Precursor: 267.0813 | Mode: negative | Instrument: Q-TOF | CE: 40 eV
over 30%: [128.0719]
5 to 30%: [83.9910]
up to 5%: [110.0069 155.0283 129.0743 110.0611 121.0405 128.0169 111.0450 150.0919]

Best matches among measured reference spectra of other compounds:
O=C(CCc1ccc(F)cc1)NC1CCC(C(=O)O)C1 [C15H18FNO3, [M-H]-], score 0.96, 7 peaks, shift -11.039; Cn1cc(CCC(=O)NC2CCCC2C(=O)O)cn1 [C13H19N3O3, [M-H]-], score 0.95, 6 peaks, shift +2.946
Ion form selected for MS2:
[M-H]-
Neutral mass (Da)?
268.0882
What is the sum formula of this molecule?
C12H16N2O3S
Give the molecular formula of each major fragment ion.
155.0283 C6H7N2OS-, 128.0719 C6H10NO2-, 110.0069 C5H4NS-, 83.9910 C3H2NS-
Structure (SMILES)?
O=C(CCc1nccs1)NC1CCC(C(=O)O)C1
